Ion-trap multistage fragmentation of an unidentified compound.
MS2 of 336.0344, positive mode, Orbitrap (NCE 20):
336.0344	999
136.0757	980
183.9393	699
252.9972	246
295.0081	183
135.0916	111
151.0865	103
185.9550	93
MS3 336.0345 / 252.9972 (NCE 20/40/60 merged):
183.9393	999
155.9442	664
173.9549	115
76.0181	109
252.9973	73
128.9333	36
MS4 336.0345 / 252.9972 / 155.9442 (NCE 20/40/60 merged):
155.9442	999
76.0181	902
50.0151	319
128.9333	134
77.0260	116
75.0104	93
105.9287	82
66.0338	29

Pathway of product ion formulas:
C14H15BrN3O2+, minus C4H5NO gives C10H10BrN2O+, minus C5H7NO gives C5H3BrN+
What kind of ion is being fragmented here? [M+H]+. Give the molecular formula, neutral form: C14H14BrN3O2. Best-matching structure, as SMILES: Cc1cc(C2CCCN2C(=O)c2cncc(Br)c2)on1.
